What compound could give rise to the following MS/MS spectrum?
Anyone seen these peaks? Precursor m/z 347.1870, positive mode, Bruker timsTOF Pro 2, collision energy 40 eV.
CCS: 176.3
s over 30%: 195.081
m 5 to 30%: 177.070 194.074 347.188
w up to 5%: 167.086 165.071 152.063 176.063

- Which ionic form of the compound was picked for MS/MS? [M+H]+
- Which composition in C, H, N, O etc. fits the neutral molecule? C21H22N4O
- Predicted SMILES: CCc1nnc2n1CCN(C(=O)c1ccccc1Cc1ccccc1)C2
